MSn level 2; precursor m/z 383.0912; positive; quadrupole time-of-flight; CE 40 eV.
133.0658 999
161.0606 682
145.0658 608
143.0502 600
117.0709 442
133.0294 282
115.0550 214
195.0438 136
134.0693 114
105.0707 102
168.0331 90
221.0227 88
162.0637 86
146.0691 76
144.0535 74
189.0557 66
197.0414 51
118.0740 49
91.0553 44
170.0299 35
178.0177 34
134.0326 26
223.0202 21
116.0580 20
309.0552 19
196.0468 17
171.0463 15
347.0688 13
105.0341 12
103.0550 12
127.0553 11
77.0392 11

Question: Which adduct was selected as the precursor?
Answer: [M+H]+
Question: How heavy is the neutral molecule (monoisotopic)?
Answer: 382.0833
Question: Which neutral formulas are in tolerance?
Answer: C19H15ClN4O3 (+1.7 ppm), C13H17ClF2N4O5 (-4.3 ppm), C9H21ClFN4O7P (+4.9 ppm), C20H15F5S (+6.4 ppm), C13H23F4O2PS2 (+6.8 ppm); 188 CHNOPSFCl formulas within 10 ppm
Question: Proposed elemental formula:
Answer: C19H15ClN4O3
Question: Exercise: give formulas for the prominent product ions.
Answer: 161.0606 C10H9O2+, 145.0658 C10H9O+, 133.0658 C9H9O+
Question: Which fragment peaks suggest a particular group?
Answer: 91.0553 = benzyl/tropylium
Question: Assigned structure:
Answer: CC1(C(=O)Nc2cc(Cl)ccc2-n2cncn2)Cc2ccccc2C(=O)O1
